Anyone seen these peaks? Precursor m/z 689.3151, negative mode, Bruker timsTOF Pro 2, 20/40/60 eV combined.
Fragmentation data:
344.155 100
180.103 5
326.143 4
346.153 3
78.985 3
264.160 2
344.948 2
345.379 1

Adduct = [2M-H]-
Formula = C16H27NO5S
Fragments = 344.155 C16H26NO5S-, 326.143 C16H24NO4S-, 180.103 C10H14NO2-
Rdbe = 4
Smiles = CS(=O)(=O)CC1CCCN1C(=O)CC1(CC(=O)O)CCCCC1
